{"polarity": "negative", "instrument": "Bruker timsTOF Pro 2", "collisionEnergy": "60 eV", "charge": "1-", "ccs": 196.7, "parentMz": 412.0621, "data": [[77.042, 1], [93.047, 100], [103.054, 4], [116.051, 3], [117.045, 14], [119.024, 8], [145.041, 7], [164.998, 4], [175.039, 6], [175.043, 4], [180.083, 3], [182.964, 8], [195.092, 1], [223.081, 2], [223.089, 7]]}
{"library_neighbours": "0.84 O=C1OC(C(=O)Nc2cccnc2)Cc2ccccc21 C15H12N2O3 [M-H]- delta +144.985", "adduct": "[M-H]-", "formula": "C21H17Cl2N3O2", "fragments": "119.024 C6H3N2O-, 117.045 C7H5N2-, 93.047 C5H5N2-", "groups": "amide, benzene ring, pyridine, aryl chloride", "smiles": "O=C(NC(Cc1ccccc1)C(=O)Nc1cccnc1)c1ccc(Cl)cc1Cl"}
